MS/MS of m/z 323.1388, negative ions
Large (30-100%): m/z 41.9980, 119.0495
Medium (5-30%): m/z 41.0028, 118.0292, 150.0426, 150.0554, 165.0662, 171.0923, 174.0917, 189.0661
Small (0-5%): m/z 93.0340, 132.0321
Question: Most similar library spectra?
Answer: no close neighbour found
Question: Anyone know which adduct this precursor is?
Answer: [M-H]-
Question: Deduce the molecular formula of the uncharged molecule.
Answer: C19H20N2O3
Question: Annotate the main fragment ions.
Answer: 189.0661 C10H9N2O2-; 174.0917 C11H12NO-; 171.0923 C11H11N2-; 150.0554 C8H8NO2-; 119.0495 C8H7O-; 118.0292 C7H4NO-; 41.9980 CNO-; 41.0028 C2HO-
Question: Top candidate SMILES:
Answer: CCC1=NN(C(=O)c2ccc(OC)cc2)C(O)(c2ccccc2)C1
Question: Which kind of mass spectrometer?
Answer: Orbitrap ID-X
Question: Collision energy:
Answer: NCE 60
